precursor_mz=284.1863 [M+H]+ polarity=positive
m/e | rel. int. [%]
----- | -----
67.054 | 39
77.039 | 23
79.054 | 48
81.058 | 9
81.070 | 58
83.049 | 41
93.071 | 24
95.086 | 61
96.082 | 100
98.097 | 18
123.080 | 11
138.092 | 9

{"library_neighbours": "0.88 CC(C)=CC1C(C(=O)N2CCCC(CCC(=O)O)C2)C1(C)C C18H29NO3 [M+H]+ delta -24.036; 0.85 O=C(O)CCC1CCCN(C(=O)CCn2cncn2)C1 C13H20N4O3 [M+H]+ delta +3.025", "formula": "C15H25NO4", "rdbe": "4", "smiles": "O=C(O)CC1CCCN(C(=O)CC2CCOCC2)CC1", "instrument": "Bruker timsTOF Pro 2", "collision_energy": "60 eV", "ccs": "164.0"}
